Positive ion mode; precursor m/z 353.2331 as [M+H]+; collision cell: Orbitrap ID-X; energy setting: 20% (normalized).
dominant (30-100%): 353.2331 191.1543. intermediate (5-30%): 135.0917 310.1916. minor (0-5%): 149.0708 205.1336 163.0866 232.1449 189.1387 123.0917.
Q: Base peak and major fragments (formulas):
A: 310.1916 C19H24N3O+; 191.1543 C12H19N2+; 149.0708 C8H9N2O+; 135.0917 C8H11N2+
Q: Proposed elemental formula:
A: C21H28N4O
Q: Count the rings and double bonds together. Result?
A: 10
Q: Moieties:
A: amide; tertiary amine; benzene ring; piperazine; pyrazole
Q: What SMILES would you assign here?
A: O=C(Cc1cnn2c1CCCC2)N1CCN(CCc2ccccc2)CC1
